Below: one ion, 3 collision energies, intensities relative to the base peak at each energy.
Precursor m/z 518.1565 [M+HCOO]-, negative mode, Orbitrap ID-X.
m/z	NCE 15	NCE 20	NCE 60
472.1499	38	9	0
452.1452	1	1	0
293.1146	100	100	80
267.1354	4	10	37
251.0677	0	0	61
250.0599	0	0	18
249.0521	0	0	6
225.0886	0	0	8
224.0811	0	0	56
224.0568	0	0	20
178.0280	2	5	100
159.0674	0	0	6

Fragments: 472.1499 C22H18F4N7O-, 267.1354 C14H15N6-
Formula: C22H19F4N7O
Smiles: CC(C)n1nc(-c2ccc(NC(=O)Nc3cc(C(F)(F)F)ccc3F)cc2)c2c(N)ncnc21
Name: AD80
